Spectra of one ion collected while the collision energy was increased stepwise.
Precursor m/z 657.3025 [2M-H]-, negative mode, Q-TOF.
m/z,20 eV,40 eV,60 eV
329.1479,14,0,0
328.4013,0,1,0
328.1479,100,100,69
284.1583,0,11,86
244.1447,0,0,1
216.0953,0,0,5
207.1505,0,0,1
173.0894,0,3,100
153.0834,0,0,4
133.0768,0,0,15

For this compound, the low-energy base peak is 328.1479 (C15H20F2N3O3-) and the high-energy base peak is 173.0894 (C8H11F2N2-).
FRAGMENTS	328.1479 C15H20F2N3O3-; 284.1583 C14H20F2N3O-; 173.0894 C8H11F2N2-; 133.0768 C8H9N2-
FORMULA	C15H21F2N3O3
SMILES	CC(C)Cn1cc(C(F)F)c(C(=O)N2CCCC(C(=O)O)C2)n1
